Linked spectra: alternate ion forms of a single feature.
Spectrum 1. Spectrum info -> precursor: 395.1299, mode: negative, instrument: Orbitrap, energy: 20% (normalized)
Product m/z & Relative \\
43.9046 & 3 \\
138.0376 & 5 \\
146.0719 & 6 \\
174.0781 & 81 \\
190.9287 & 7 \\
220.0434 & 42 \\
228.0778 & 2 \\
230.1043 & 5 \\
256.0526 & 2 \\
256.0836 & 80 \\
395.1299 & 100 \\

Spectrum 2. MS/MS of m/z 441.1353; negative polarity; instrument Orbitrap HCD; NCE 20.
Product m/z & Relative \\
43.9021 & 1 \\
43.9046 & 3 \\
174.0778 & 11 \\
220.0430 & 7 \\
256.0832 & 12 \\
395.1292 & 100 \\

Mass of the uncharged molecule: 396.1372 from 395.1299 as [M-H]-, 396.1371 from 441.1353 as [M+HCOO]-.
1. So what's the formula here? C19H20N6O2S
2. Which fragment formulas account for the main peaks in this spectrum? from the [M+HCOO]- precursor, 395.1292 C19H19N6O2S-, 256.0832 C12H10N5O2-, 220.0430 C11H10NO2S-
3. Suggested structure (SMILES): C1Cc2sccc2CN1C(=O)CCC(=O)Nc1cccc(-c2nnnn2C)c1
